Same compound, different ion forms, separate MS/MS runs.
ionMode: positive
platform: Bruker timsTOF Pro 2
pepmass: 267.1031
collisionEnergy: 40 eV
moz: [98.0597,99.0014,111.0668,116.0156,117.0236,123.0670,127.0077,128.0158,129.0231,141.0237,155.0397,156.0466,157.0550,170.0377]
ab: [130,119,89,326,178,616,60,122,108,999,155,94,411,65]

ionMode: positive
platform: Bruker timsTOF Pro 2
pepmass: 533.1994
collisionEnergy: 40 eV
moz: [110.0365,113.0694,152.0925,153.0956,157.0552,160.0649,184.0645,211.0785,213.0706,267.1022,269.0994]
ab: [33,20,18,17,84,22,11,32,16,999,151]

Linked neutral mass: 266.0958 from 267.1031 as [M+H]+; 266.0961 from 533.1994 as [2M+H]+
FORMULA: C10H14N6OS
FRAGMENTS: from the [2M+H]+ precursor, 267.1022 C10H15N6OS+, 157.0552 C5H9N4S+
SMILES: C(Sc1nnc(N)n1C1CC1)c1noc(CC)n1
NAME: 4-cyclopropyl-5-{[(5-ethyl-1,2,4-oxadiazol-3-yl)methyl]sulfanyl}-4H-1,2,4-triazol-3-amine
